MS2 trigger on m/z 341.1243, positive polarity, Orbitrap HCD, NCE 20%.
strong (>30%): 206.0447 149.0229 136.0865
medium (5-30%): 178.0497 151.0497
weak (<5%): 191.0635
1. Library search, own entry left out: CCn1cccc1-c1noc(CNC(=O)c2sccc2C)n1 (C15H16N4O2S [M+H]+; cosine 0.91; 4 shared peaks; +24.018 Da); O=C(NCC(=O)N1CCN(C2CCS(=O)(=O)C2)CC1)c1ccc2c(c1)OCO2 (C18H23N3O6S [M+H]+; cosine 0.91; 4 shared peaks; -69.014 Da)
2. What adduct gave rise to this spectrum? [M+H]+
3. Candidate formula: C17H16N4O4
4. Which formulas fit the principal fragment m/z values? 178.0497 C9H8NO3+, 149.0229 C8H5O3+, 136.0865 C7H10N3+
5. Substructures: amide; benzene ring
6. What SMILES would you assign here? CCn1cccc1-c1noc(CNC(=O)c2ccc3c(c2)OCO3)n1
